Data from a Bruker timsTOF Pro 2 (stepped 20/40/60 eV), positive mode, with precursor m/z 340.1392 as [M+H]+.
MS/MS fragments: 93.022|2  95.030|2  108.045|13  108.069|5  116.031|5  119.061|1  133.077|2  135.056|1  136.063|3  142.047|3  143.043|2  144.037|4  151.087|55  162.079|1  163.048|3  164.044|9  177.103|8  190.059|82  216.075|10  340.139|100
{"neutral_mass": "339.1307", "candidate_formulas": "C14H21ClF3N3O (-1.8 ppm), C13H22FNO8 (-3.0 ppm), C15H16F3N5O (+3.6 ppm), C10H22F4N3O3P (-4.6 ppm), C15H22N3O4P (-8.5 ppm); 47 CHNOPSFCl formulas within 10 ppm", "formula": "C15H16F3N5O", "precursor_ion": "C15H17F3N5O+", "fragments": "216.075 C9H9F3N3+; 190.059 C7H7F3N3+; 164.044 C5H5F3N3+; 151.087 C8H11N2O+; 108.045 C6H6NO+", "smiles": "COc1ccnc(N2CCN(c3ccc(C(F)(F)F)nn3)CC2)c1", "name": "3-[4-(4-methoxypyridin-2-yl)piperazin-1-yl]-6-(trifluoromethyl)pyridazine"}
